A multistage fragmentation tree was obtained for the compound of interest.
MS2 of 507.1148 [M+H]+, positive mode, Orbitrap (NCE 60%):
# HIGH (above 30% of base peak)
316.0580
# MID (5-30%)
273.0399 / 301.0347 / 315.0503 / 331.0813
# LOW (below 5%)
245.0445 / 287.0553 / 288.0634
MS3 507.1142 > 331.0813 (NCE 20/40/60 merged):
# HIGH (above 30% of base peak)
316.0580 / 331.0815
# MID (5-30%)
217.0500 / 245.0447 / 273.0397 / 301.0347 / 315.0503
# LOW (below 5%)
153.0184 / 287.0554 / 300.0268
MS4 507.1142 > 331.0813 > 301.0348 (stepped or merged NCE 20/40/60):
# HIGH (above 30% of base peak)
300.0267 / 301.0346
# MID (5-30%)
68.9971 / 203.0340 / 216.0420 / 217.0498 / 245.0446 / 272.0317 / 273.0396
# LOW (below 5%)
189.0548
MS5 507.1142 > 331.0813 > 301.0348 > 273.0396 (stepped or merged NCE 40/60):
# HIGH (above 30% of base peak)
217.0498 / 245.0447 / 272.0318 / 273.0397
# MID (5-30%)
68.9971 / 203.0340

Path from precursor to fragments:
C23H23O13+ -(C6H8O6)-> C17H15O7+ -(C2H6)-> C15H9O7+ -(CO)-> C14H9O6+
1. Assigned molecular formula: C23H22O13
2. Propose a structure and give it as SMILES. COc1cc(-c2oc3cc(OC4OC(C(=O)O)C(O)C(O)C4O)cc(O)c3c(=O)c2OC)ccc1O
